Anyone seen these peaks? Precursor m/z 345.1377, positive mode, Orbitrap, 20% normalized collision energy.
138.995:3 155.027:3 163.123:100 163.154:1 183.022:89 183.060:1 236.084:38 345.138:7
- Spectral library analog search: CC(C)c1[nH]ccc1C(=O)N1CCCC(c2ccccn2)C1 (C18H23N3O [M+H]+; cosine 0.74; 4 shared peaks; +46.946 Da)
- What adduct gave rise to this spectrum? [M+H]+
- Which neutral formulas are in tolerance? C17H20N4O2S (-0.8 ppm), C15H22FN2O4P (+0.9 ppm), C15H14F2N8 (-1.5 ppm), C25H16N2 (-2.7 ppm), C14H27ClFO4P (-4.4 ppm); 34 CHNOPSFCl formulas within 5 ppm
- Which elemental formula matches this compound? C17H20N4O2S
- Annotated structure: Cc1cc(=O)nc(SCC(=O)N2CCN(c3ccccc3)CC2)[nH]1
